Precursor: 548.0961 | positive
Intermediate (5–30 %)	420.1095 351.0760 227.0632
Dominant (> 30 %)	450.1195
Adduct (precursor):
[M+H]+
Which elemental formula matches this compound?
C23H20F2N5O5PS
Composition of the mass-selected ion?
C23H21F2N5O5PS+
Which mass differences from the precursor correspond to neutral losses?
H3O4P (phosphoric acid) to 450.1195
Structural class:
Benzenoids > Benzene and substituted derivatives > Phenylpropanes
Structure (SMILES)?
CC(c1nc(-c2ccc(C#N)cc2)cs1)C(Cn1cncn1)(OCOP(=O)(O)O)c1ccc(F)cc1F
Can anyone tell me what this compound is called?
Fosravuconazole
Instrument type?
Orbitrap ID-X
CE:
NCE 15
